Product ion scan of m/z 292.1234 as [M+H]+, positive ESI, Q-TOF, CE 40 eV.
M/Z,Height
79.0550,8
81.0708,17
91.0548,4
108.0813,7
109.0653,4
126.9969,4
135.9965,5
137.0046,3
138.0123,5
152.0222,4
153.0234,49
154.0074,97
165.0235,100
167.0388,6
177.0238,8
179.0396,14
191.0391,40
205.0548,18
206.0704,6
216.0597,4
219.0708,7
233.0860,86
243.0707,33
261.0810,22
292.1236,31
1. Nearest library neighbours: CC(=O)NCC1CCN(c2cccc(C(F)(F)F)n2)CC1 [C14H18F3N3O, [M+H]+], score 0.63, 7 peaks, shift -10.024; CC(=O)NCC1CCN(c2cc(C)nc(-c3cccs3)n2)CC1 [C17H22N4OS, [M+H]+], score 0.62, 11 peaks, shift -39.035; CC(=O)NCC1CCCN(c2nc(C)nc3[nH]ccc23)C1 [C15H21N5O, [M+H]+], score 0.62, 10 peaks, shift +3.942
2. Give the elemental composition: C13H17N5OS
3. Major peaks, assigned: 243.0707 C12H11N4S+; 233.0860 C11H13N4S+; 191.0391 C8H7N4S+; 165.0235 C6H5N4S+; 153.0234 C5H5N4S+
4. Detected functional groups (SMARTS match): amide; piperidine; thiazole; pyrimidine
5. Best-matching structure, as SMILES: CNC(=O)C1CC(C)CN(c2ncnc3scnc23)C1
